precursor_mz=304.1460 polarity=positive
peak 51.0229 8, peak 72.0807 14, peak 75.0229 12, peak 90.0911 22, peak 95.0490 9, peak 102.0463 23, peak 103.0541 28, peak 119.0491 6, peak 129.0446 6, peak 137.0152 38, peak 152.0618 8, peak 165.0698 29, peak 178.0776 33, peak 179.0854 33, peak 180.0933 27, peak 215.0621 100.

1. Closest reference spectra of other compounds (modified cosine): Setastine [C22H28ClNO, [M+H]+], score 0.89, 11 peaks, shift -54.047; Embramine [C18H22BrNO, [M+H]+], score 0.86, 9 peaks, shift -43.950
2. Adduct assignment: [M+H]+
3. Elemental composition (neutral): C18H22ClNO
4. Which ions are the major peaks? 215.0621 C14H12Cl+; 179.0854 C14H11+; 178.0776 C14H10+; 165.0698 C13H9+; 137.0152 C8H6Cl+
5. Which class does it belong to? Diphenylmethanes
6. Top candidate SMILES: c1(C(C)(OCCN(C)C)c2ccccc2)ccc(Cl)cc1
7. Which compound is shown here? Chlorphenoxamine
8. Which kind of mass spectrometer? Orbitrap ID-X, MSn scans merged into one pseudo-MS2
9. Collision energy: stepped or merged NCE 15/20/40/60
